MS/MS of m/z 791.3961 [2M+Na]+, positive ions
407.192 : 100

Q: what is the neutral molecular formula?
C20H27F3N2O2
Which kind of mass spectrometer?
Bruker timsTOF Pro 2
Energy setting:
60 eV
CCS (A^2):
287.5
